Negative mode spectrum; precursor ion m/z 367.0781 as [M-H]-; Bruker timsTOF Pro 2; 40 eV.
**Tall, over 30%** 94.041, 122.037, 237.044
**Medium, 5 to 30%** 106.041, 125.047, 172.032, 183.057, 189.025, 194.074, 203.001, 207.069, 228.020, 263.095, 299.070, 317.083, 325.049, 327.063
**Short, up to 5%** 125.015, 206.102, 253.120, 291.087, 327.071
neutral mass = 368.0852
precursor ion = C16H14ClF2N4O2-
fragments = 237.044 C11H10ClN2O2-, 106.041 C5H4N3-, 94.041 C4H4N3-
formula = C16H15ClF2N4O2
rdbe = 10
groups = amide, lactam, benzene ring, imidazole, aryl chloride
smiles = C(F)(F)n1ccnc1CNC(=O)c1cc(N2CCCC2=O)ccc1Cl
